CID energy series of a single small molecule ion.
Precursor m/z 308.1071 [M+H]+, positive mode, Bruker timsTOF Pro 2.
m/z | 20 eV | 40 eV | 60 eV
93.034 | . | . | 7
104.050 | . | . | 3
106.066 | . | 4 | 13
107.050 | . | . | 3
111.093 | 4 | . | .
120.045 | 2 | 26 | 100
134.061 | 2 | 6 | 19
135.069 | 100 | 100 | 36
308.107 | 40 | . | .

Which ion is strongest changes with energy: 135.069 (C8H9NO+) at the low end, 120.045 (C7H6NO+) at the high end.
Which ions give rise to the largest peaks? 135.069 C8H9NO+, 134.061 C8H8NO+, 120.045 C7H6NO+, 106.066 C7H8N+
Formula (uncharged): C14H17N3O3S
Which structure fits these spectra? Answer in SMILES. CC(C)n1cnc(S(=O)(=O)N2CCOc3ccccc32)c1
